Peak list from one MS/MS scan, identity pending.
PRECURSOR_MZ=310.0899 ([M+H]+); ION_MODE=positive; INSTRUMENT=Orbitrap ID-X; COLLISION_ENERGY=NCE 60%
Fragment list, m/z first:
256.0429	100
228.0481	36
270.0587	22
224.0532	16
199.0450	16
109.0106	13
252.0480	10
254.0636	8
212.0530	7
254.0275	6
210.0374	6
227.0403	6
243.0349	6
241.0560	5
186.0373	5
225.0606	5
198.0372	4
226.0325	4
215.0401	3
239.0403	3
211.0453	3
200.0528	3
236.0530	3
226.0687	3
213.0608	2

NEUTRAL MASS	309.0823
PRECURSOR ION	C18H16NO2S+
FRAGMENTS	270.0587 C15H12NO2S+, 256.0429 C14H10NO2S+, 254.0636 C15H12NOS+, 252.0480 C15H10NOS+, 228.0481 C13H10NOS+, 224.0532 C14H10NS+, 212.0530 C13H10NS+, 199.0450 C12H9NS+
FORMULA	C18H15NO2S
RDBE	12
GROUPS	benzene ring, thiazole, alkyne
SMILES	C#CCOc1ccc(-c2nc3ccccc3s2)cc1OCC
NAME	2-[3-ethoxy-4-(2-propynyloxy)phenyl]-1,3-benzothiazole
